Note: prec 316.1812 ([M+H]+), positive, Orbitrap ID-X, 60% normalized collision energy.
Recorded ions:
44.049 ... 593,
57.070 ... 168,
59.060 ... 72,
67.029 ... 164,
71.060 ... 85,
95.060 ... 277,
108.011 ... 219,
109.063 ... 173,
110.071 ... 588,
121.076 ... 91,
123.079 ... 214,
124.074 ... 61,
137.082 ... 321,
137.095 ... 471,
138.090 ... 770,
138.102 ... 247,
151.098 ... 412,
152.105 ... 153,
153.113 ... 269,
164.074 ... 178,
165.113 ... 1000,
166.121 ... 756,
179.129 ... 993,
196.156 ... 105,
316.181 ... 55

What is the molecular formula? C13H25N5O2S. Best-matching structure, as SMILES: C(CNS(=O)(=O)CCCC)Nc1cc(NCC)nc(C)n1.
